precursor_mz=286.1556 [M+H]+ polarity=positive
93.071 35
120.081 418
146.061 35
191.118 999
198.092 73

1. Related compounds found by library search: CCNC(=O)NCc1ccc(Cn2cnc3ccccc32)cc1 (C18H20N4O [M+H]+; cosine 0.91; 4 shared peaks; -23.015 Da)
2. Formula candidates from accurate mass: C7H21FN7O2P (+1.7 ppm), C16H19N3O2 (+2.1 ppm), C9H16FN9O (+7.5 ppm); 21 CHNOPSFCl formulas within 10 ppm
3. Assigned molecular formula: C16H19N3O2
4. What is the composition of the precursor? C16H20N3O2+
5. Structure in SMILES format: CCNC(=O)NCc1ccc(Cn2ccccc2=O)cc1
6. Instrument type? Bruker timsTOF Pro 2
7. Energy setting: 20 eV
8. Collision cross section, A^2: 162.1
